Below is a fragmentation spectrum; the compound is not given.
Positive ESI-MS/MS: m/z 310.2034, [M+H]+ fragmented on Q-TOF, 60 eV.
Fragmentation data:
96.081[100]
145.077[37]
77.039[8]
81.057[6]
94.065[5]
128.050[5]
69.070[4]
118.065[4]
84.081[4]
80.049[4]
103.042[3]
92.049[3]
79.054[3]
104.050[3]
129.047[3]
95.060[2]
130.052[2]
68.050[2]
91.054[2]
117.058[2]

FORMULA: C18H23N5
SMILES: Cc1cnn(CC2CCCN2Cc2nc3ccccc3n2C)c1
NAME: 1-methyl-2-({2-[(4-methyl-1H-pyrazol-1-yl)methyl]pyrrolidin-1-yl}methyl)-1H-1,3-benzodiazole
